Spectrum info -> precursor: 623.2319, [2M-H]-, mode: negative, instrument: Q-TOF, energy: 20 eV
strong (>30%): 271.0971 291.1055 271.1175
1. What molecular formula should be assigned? C14H15F3N4O
2. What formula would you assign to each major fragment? 271.1175 C12H14F3N4-
3. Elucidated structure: Cc1cc(NC(=O)NC(c2ccccc2)C(F)(F)F)n(C)n1
4. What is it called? 3-(1,3-dimethyl-1H-pyrazol-5-yl)-1-(2,2,2-trifluoro-1-phenylethyl)urea
